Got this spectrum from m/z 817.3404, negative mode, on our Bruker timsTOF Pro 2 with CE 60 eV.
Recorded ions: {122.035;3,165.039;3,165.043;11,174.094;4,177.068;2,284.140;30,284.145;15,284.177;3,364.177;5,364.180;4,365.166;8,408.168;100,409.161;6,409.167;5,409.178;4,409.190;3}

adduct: [2M-H]-
formula: C21H23N5O4
smiles: Cc1cc(C)cc(C(=O)N2CCCC(c3nc(-c4cn(C)c(=O)[nH]c4=O)no3)C2)c1
